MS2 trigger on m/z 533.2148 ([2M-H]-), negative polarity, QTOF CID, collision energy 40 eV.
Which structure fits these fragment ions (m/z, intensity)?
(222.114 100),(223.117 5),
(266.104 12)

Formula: C13H17NO5
Fragments: 266.104 C13H16NO5-, 222.114 C12H16NO3-
Smiles: O=C(O)c1ccc(C(=O)NCC2CCCCC2O)o1
